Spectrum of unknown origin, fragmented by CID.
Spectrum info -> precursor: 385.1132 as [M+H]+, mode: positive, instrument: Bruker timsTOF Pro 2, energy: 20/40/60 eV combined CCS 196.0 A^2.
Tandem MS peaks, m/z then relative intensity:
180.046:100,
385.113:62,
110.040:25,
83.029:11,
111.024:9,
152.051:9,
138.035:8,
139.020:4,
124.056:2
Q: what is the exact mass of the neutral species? 384.1056
The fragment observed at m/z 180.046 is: C9H7FNO2+
Which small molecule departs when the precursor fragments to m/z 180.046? C10H11N3S
Formula: C19H17FN4O2S
Which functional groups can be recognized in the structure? amide, benzene ring, aryl fluoride
Assigned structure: CC(=O)Nc1ccc(F)c(C(=O)Nc2nnc(-c3ccc(C)cc3C)s2)c1
